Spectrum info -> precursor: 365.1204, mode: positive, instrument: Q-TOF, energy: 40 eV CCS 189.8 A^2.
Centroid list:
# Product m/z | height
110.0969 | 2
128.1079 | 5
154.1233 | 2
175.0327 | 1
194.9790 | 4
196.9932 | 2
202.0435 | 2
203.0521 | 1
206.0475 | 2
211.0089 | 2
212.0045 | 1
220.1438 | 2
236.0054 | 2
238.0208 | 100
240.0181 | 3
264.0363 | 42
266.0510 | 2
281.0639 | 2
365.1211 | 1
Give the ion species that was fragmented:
[M+H]+
State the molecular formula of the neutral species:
C17H21ClN4OS
Label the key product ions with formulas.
264.0363 C12H11ClN3S+; 238.0208 C10H9ClN3S+; 194.9790 C8H4ClN2S+; 128.1079 C7H14NO+
Resolved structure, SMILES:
OC1CCCC1N1CCN(c2ccc(-c3ccc(Cl)s3)nn2)CC1
